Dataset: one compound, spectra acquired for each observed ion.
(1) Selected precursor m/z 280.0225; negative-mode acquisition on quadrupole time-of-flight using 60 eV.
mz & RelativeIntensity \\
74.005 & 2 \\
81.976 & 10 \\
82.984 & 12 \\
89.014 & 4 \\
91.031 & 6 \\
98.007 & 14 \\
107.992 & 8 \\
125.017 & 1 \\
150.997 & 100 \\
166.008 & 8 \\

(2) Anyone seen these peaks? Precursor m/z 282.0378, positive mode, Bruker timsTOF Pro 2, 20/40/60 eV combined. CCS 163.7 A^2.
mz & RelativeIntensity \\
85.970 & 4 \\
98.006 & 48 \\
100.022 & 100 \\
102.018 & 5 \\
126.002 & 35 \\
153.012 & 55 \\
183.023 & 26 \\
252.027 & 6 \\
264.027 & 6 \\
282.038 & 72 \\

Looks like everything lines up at 281.0298 from 280.0225 as [M-H]-, 281.0305 from 282.0378 as [M+H]+ neutral.
Neutral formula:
C11H11N3O2S2
Formula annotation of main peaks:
from the [M-H]- precursor, 150.997 C6H3N2OS-, 107.992 C5H2NS-, 98.007 C4H4NS-, 82.984 C3HNS-, 81.976 C3NS-
Canonical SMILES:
Cc1ncc(C(=O)Nc2nc3c(s2)COCC3)s1
